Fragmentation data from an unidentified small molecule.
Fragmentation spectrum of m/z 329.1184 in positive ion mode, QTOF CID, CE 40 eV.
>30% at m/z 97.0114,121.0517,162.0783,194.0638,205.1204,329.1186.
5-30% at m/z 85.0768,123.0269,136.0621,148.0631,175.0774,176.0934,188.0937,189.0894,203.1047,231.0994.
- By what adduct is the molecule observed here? [M+H]+
- Fragment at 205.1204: C9H13N6+
- What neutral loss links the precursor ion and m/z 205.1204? C6H4OS
- Deduce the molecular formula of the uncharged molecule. C15H16N6OS
- What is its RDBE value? 11
- Can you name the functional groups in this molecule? amide; aniline nitrogen; piperazine; thiophene
- Give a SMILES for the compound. O=C(Cc1cccs1)N1CCN(c2ccc3nncn3n2)CC1
